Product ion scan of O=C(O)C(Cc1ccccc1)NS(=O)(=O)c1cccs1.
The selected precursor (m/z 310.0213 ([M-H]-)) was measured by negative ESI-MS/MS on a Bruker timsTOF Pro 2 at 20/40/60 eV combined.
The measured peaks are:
310.022	39
161.969	40
146.958	84
82.997	100
77.966	12
CCS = 166.3
